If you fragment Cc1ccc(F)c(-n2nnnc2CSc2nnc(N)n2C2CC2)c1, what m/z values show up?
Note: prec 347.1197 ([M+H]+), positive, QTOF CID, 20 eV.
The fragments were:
s >30%: 157.0549 [C5H9N4S+]	163.0673	169.0550 [C6H9N4S+]. m 5-30%: 347.1198 [C14H16FN8S+]. w <5%: 70.0399	125.0827 [C5H9N4+]	136.0563	159.0516.
CCS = 181.5
